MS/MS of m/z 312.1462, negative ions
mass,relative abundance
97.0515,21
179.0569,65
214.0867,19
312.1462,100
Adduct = [M-H]-
Formula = C16H19N5O2
Smiles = CCc1ccccc1N1CC(C(=O)Nc2n[nH]c(C)n2)CC1=O
Instrument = Orbitrap ID-X
Collision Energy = 20% (normalized)
